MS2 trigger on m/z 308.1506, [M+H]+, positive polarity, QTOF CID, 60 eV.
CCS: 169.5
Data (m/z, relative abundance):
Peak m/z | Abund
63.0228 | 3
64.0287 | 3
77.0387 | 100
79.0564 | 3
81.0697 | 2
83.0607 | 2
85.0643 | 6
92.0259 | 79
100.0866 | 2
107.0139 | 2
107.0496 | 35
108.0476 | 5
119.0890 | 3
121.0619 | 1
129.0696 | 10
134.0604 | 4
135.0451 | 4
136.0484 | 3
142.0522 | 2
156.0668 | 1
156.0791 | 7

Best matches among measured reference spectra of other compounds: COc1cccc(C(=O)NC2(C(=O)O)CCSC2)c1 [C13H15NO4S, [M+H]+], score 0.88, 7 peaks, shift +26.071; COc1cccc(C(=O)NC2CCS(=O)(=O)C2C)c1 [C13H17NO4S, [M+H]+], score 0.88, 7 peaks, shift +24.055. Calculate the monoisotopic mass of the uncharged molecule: 307.1420. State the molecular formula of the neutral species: C16H21NO5. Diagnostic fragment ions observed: 135.0451 = methylenedioxybenzyl or methoxybenzoyl, 77.0387 = phenyl. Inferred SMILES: COc1cccc(C(=O)N(CCC(=O)O)C2CCOCC2)c1. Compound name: 3-[1-(3-methoxyphenyl)-N-(oxan-4-yl)formamido]propanoic acid.
